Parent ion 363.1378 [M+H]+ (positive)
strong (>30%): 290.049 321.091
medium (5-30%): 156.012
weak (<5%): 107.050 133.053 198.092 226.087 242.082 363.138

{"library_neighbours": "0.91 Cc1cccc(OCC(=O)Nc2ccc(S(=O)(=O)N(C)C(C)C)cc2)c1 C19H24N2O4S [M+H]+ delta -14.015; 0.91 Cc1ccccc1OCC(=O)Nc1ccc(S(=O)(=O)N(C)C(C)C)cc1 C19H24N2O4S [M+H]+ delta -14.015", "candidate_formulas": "C12H28Cl2N4O2S (-1.3 ppm), C18H22N2O4S (+1.4 ppm), C11H22F3N4O4P (-7.0 ppm); 103 CHNOPSFCl formulas within 10 ppm", "formula": "C18H22N2O4S", "rdbe": "9", "smiles": "c1(S(=O)(=O)N(C)C(C)C)ccc(NC(=O)COc2ccccc2)cc1", "instrument": "Bruker timsTOF Pro 2", "collision_energy": "20 eV", "ccs": "192.8"}
